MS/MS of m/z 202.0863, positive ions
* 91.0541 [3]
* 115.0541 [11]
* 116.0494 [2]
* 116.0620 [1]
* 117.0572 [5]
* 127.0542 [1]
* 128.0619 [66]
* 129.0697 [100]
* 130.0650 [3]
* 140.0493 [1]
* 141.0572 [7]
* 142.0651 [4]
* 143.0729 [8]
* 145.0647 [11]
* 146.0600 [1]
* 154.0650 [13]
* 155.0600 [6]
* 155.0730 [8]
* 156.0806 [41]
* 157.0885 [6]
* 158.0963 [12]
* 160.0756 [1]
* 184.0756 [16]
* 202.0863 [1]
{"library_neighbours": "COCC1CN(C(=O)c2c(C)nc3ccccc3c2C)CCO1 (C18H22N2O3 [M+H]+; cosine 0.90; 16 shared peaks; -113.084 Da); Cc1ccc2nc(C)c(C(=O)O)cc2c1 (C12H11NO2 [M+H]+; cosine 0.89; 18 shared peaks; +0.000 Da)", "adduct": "[M+H]+", "formula": "C12H11NO2", "fragments": "184.0756 C12H10NO+, 156.0806 C11H10N+, 154.0650 C11H8N+", "smiles": "Cc1nc2ccccc2c(C)c1C(=O)O", "instrument": "Orbitrap ID-X", "collision_energy": "60% (normalized)"}
